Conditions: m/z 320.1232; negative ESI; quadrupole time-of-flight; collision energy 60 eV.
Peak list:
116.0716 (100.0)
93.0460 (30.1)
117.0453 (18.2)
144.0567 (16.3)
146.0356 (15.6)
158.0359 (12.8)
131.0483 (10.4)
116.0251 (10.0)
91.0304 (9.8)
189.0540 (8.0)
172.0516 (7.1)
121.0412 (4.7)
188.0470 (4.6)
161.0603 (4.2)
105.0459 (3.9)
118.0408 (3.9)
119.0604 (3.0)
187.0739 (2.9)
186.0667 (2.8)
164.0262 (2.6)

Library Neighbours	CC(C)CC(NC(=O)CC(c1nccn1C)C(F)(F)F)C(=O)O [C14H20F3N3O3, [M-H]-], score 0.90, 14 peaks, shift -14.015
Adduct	[M-H]-
Formula	C13H18F3N3O3
Groups	carboxylic acid; amide; imidazole; trifluoromethyl
Smiles	CCCC(NC(=O)CC(c1nccn1C)C(F)(F)F)C(=O)O
Name	2-[4,4,4-trifluoro-3-(1-methyl-1H-imidazol-2-yl)butanamido]pentanoic acid
